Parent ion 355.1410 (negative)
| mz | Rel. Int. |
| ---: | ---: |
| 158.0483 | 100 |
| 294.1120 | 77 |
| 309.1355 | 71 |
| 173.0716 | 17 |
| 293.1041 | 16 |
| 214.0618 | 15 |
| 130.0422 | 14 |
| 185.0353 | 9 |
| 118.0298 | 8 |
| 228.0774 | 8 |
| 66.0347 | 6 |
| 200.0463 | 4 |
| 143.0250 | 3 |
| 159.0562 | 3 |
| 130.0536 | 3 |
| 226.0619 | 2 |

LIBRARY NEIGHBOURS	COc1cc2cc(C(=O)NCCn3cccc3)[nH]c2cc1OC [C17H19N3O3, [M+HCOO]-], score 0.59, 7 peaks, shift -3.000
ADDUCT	[M+HCOO]-
CANDIDATE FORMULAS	C17H18N4O2 (-0.6 ppm), C12H19ClN8 (+2.2 ppm), C14H24F2O3S (+4.4 ppm); 18 CHNOPSFCl formulas within 5 ppm
FORMULA	C17H18N4O2
FRAGMENTS	309.1355 C17H17N4O2-; 293.1041 C16H13N4O2-; 214.0618 C11H8N3O2-; 173.0716 C10H9N2O-; 158.0483 C9H6N2O-
SMILES	COc1ccc(-c2[nH]ncc2C(=O)NCCn2cccc2)cc1
NAME	3-(4-methoxyphenyl)-N-[2-(1H-pyrrol-1-yl)ethyl]-1H-pyrazole-4-carboxamide
INSTRUMENT	Orbitrap ID-X, MSn scans merged into one pseudo-MS2
COLLISION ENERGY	merged NCE 20/40/45/60
